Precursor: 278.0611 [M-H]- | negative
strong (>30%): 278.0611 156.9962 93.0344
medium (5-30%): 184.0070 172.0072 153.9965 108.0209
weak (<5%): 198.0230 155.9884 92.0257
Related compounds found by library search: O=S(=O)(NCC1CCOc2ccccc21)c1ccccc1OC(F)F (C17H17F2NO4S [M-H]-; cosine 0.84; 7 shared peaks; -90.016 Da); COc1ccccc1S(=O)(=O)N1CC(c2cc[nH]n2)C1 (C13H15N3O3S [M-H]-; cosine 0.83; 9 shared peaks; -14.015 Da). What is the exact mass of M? 279.0678. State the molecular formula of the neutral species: C12H13N3O3S. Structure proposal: [nH]1ccc(C2CN(S(=O)(=O)c3ccccc3O)C2)n1. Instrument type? Bruker timsTOF Pro 2. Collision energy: 20/40/60 eV combined. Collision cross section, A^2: 155.3.
